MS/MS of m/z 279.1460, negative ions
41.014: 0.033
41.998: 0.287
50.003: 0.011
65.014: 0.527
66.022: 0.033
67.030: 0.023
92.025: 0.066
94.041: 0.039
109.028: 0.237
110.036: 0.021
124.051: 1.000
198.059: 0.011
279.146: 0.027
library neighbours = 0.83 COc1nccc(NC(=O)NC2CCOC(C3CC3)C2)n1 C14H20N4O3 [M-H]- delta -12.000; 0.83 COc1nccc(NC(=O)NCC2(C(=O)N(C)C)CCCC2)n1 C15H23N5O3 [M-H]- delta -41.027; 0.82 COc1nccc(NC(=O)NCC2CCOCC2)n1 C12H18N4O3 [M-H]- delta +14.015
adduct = [M-H]-
formula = C13H20N4O3
fragments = 124.051 C5H6N3O-, 109.028 C4H3N3O-, 94.041 C4H4N3-, 92.025 C4H2N3-, 66.022 C3H2N2-, 65.014 C3HN2-, 41.998 CNO-, 41.014 CHN2-
diagnostic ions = 41.998 = cyanate
groups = methoxy, urea, pyrimidine
smiles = c1cc(NC(=O)NC2CCOC(C)(C)C2)nc(OC)n1
name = 1-(2,2-dimethyloxan-4-yl)-3-(2-methoxypyrimidin-4-yl)urea
instrument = Orbitrap ID-X, MSn scans merged into one pseudo-MS2
collision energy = merged NCE 20/30/40/60
